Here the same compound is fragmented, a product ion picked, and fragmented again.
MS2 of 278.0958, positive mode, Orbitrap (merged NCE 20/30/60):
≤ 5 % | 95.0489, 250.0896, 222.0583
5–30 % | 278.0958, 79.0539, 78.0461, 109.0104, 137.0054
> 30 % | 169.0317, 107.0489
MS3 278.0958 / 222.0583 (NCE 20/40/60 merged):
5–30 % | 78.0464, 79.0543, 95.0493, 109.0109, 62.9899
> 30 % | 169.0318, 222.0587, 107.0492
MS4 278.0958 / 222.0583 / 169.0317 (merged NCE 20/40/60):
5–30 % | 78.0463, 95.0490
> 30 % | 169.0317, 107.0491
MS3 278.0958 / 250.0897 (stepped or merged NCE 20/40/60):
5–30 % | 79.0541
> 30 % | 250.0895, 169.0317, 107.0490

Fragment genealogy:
C13H16N3O2S+, minus C2H4N2 gives C11H12NO2S+, minus C3H3N gives C8H9O2S+
C13H16N3O2S+, minus N2 gives C13H16NO2S+
Q: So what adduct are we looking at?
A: [M+H]+
Q: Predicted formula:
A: C13H15N3O2S
Q: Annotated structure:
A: CS(=O)(=O)c1ccccc1Cn1cc(C2CC2)nn1
